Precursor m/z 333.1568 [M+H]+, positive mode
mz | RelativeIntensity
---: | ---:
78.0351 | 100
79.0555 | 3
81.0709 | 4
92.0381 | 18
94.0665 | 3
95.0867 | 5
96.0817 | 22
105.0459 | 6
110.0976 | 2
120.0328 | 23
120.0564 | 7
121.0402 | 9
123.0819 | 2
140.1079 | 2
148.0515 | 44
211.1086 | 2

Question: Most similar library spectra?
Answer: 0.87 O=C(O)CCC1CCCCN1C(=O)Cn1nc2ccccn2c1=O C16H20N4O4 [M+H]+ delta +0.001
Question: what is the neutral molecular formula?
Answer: C16H20N4O4
Question: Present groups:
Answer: carboxylic acid; amide; pyridine; piperidine
Question: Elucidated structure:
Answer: O=C(O)CCC1CCCN(C(=O)Cn2nc3ccccn3c2=O)C1
Question: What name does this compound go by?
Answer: 3-[1-(2-{3-oxo-2H,3H-[1,2,4]triazolo[4,3-a]pyridin-2-yl}acetyl)piperidin-3-yl]propanoic acid
Question: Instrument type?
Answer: Bruker timsTOF Pro 2
Question: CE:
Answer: 60 eV
